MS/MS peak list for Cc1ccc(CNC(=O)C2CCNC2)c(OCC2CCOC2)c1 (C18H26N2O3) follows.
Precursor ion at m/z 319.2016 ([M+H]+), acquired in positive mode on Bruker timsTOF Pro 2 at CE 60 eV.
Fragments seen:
77.040	25	C6H5+
79.055	32	C6H7+
83.050	26	C5H7O+
91.055	73	C7H7+
105.071	91	C8H9+
107.086	23	C8H11+
128.063	23	C10H8+
129.070	47	C10H9+
131.050	20	C9H7O+
133.102	25	C10H13+
135.081	100	C9H11O+
146.073	32	C10H10O+
157.065	46	C11H9O+
159.081	19	C11H11O+
171.081	20	C12H11O+
172.089	50	C12H12O+
CCS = 178.8
